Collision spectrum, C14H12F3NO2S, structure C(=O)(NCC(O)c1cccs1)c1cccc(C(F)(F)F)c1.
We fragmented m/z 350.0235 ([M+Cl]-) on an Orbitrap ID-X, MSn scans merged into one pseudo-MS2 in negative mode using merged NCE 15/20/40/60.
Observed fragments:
**low [<5%]** 182.042,201.017
**mid [5-30%]** 41.998,82.996,84.009,145.027,202.048
**high [>30%]** 230.043,314.047,350.024
